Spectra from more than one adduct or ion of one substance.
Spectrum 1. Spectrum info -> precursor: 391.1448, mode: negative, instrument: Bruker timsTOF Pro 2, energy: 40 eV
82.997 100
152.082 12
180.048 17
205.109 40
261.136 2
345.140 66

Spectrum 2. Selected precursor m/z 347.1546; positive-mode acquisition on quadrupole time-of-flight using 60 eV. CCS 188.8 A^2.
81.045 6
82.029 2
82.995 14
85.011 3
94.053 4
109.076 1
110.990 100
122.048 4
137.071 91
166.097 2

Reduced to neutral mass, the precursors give 346.1466 from 391.1448 as [M+HCOO]-; 346.1473 from 347.1546 as [M+H]+.
{"formula": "C17H22N4O2S", "fragments": "from the [M+HCOO]- precursor, 345.140 C17H21N4O2S-; 205.109 C10H13N4O-; 180.048 C9H10NOS-; 152.082 C7H10N3O-; 82.997 C4H3S-", "smiles": "CCc1cc(C(=O)N2CCC(NC(=O)c3ccsc3)CC2)n(C)n1"}
